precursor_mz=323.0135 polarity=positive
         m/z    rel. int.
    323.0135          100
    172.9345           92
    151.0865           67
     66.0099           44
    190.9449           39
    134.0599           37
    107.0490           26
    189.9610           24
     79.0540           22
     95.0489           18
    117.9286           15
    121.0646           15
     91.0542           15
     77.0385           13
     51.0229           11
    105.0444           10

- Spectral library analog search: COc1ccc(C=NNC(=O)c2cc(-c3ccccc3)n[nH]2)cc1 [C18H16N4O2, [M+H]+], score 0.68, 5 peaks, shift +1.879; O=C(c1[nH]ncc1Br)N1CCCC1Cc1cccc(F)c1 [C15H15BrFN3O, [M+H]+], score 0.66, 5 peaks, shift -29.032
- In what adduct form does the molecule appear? [M+H]+
- Neutral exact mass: 322.0065
- Write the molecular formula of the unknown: C12H11BrN4O2
- Label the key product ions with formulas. 172.9345 C4H2BrN2O+, 151.0865 C8H11N2O+, 134.0599 C8H8NO+
- If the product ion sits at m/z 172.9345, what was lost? C8H10N2O
- Identified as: 4-bromo-N'-(2-methoxybenzylidene)-1H-pyrazole-5-carbohydrazide
- Compound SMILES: COc1ccccc1C=NNC(=O)c1[nH]ncc1Br
- Instrument: Orbitrap ID-X, MSn scans merged into one pseudo-MS2
- Which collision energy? stepped or merged NCE 20/30/40/60
